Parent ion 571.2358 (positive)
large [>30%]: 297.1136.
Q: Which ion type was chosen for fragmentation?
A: [2M+Na]+
Q: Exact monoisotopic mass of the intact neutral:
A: 274.1230
Q: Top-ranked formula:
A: C14H15FN4O
Q: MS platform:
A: Bruker timsTOF Pro 2
Q: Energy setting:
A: 20 eV
Q: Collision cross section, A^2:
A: 232.3
